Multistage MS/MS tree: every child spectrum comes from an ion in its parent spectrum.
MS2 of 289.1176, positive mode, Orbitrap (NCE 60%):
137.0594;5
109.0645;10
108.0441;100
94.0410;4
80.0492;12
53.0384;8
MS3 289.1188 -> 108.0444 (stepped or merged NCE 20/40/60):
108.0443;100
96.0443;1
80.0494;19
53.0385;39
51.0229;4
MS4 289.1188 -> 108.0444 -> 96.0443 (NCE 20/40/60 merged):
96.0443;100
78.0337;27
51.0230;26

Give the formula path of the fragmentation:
C15H17N2O4+ -(C9H11NO3)-> C6H6NO+ -(C)-> C5H6NO+
Precursor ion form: [M+H]+. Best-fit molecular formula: C15H16N2O4. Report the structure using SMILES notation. c1cc(OC)ccc1C(NC(=O)c1c[nH]cc1C)C(=O)O.
